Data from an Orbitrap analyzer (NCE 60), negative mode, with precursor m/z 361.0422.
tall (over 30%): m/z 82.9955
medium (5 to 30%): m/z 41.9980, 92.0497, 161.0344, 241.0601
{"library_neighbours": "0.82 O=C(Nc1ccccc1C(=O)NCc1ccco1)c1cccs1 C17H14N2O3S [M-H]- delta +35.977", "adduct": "[M+Cl]-", "neutral_mass": "326.0725", "candidate_formulas": "C9H16ClFN6O2S (0.0 ppm), C17H14N2O3S (+0.9 ppm), C10H14N8OS2 (-1.2 ppm), C12H15ClN6OS (+3.5 ppm); 46 CHNOPSFCl formulas within 5 ppm", "formula": "C17H14N2O3S", "diagnostic_ions": "41.9980 = cyanate", "groups": "amide; benzene ring; furan; thiophene", "smiles": "O=C(NCc1ccco1)c1cccc(NC(=O)c2cccs2)c1"}
